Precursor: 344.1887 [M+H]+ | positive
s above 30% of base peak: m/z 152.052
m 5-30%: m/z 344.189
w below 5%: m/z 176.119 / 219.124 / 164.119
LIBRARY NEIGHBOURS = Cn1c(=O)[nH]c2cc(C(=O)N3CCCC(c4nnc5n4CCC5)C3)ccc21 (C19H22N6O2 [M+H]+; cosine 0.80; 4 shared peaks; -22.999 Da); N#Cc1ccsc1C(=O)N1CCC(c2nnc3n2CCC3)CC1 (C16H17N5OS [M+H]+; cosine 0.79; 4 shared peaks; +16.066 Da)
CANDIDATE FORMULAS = C17H29NO4S (-0.9 ppm), C18H22FN5O (+1.7 ppm), C21H21N5 (+5.0 ppm); 36 CHNOPSFCl formulas within 10 ppm
FORMULA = C18H22FN5O
SMILES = CNc1ccc(C(=O)N2CCC(n3ncc4c3CNC4)CC2)cc1F
INSTRUMENT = Bruker timsTOF Pro 2
COLLISION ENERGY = 20 eV
CCS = 179.9
